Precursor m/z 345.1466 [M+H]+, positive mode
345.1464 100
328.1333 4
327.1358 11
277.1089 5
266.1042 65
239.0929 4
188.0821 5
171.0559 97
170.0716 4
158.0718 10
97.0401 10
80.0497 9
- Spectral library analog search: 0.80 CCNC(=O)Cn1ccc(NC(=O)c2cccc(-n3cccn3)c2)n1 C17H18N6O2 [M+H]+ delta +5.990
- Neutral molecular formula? C19H16N6O
- Fragmentation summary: 327.1358 C19H15N6+, 266.1042 C14H12N5O+, 171.0559 C10H7N2O+
- Suggested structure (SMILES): O=C(Nc1ccn(Cc2ccncc2)n1)c1cccc(-n2cccn2)c1
- Instrument: Bruker timsTOF Pro 2
- Which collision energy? 20 eV
- Collision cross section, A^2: 171.6
